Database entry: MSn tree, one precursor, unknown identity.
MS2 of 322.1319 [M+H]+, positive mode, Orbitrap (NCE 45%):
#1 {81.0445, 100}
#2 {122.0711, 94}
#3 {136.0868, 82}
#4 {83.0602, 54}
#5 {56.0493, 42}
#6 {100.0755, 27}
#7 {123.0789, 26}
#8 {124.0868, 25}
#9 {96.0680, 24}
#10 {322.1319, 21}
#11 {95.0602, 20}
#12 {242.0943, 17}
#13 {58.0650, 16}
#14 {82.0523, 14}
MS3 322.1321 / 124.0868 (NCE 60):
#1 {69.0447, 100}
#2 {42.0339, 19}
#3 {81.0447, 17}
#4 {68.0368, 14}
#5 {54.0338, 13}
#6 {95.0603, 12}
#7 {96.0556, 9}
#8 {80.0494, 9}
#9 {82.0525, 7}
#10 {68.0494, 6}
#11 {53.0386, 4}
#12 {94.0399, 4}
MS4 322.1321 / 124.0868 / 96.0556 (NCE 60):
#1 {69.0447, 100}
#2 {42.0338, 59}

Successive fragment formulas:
C16H21ClN3O2+, minus C10H11ClO2 gives C6H10N3+, minus C2H4 gives C4H6N3+
{"formula": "C16H20ClN3O2", "smiles": "Cc1ccc(Cl)c(OCC(O)CN2CCn3cncc3C2)c1"}
